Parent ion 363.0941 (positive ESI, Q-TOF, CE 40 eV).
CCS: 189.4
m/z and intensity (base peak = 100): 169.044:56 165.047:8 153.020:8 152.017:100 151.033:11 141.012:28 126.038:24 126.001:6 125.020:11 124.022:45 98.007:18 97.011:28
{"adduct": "[M+H]+", "formula": "C18H19ClN2O2S", "smiles": "C1(c2ncsc2C(=O)NC2(c3ccc(Cl)cc3)CCOCC2)CC1"}
